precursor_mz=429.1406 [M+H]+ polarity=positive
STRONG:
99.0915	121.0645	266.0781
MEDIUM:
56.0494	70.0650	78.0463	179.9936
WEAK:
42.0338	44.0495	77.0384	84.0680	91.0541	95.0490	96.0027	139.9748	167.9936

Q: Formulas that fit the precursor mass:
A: C19H28Cl2F2O4 (+0.1 ppm), C26H18F2N2O2 (-0.7 ppm), C21H24N4O2S2 (-1.7 ppm); 120 CHNOPSFCl formulas within 5 ppm
Q: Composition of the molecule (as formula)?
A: C21H24N4O2S2
Q: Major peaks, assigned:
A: 266.0781 C12H16N3S2+; 121.0645 C8H9O+; 99.0915 C5H11N2+; 70.0650 C4H8N+; 56.0494 C3H6N+
Q: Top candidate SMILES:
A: COc1ccc(CNC(=O)N2CCN(Cc3nc(-c4cccs4)cs3)CC2)cc1
Q: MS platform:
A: Orbitrap ID-X, MSn scans merged into one pseudo-MS2
Q: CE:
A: NCE 15/20/40/60 merged
